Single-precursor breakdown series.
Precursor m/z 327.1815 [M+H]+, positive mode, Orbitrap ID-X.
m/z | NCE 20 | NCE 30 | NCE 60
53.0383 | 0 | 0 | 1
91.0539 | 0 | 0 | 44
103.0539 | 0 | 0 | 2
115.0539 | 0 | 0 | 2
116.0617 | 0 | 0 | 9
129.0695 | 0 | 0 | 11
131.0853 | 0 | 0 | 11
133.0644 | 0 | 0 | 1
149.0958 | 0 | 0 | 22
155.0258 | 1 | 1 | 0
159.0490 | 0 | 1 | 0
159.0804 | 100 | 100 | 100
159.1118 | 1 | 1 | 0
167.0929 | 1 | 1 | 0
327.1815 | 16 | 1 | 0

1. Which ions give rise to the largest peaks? 159.0804 C11H11O+, 131.0853 C10H11+, 129.0695 C10H9+, 91.0539 C7H7+
2. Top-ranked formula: C18H22N4O2
3. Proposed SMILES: O=C(c1ccc2c(c1)CCCC2)N1CCCCC1c1nc(=O)[nH][nH]1
